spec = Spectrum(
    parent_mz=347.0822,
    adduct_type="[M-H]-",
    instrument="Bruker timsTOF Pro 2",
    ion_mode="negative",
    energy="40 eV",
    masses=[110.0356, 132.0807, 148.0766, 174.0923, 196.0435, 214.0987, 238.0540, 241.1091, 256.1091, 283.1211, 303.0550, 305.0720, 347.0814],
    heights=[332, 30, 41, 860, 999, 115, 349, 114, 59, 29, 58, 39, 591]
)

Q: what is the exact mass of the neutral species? 348.0892. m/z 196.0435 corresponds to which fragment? C9H10NO2S-. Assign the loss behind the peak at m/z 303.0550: C2H4O. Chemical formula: C15H16N4O4S. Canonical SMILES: CC(=O)N1CCCc2ccc(S(=O)(=O)Nc3ccc(O)nn3)cc21.
